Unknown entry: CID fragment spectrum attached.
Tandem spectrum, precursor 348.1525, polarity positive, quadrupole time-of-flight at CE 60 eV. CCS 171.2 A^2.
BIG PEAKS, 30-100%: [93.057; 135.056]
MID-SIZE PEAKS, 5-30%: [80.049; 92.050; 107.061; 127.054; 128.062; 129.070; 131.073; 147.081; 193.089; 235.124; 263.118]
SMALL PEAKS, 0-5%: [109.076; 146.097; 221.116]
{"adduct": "[M+H]+", "neutral_mass": "347.1445", "formula": "C18H19F2N3O2", "rdbe": "10", "smiles": "O=C(NCc1cccnc1)NC1CCCc2cc(OC(F)F)ccc21"}
